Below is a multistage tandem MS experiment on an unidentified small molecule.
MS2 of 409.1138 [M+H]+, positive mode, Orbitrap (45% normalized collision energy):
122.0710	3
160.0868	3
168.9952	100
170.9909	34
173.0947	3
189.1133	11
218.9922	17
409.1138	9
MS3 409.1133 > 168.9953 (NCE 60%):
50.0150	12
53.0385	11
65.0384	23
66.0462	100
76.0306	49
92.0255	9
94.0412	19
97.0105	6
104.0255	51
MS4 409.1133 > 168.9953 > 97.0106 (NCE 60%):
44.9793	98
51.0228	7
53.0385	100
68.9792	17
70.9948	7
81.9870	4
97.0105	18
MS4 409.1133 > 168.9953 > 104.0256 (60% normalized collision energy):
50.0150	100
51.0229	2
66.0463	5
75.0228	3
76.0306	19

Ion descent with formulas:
C18H19F2N4O3S+ -(C11H14F2N4)-> C7H5O3S+ -(C2O3)-> C5H5S+
C18H19F2N4O3S+ -(C11H14F2N4)-> C7H5O3S+ -(HO2S)-> C7H4O+
FORMULA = C18H18F2N4O3S
SMILES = O=C(c1ccccc1S(=O)(=O)C(F)F)N1CC2CN(c3cnccn3)CC2C1
